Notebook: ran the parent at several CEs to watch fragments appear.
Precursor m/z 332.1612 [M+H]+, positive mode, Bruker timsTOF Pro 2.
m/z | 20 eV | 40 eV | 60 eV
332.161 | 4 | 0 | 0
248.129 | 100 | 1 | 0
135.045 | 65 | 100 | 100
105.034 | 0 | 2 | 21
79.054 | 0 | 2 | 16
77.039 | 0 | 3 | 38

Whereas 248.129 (C14H18NO3+) is the most intense fragment under gentle conditions, 135.045 (C8H7O2+) prevails under harsh ones.
fragments	248.129 C14H18NO3+, 135.045 C8H7O2+, 105.034 C7H5O+, 79.054 C6H7+, 77.039 C6H5+
formula	C17H21N3O4
smiles	Cc1noc(C(NCc2cccc3c2OCO3)C2CCOCC2)n1
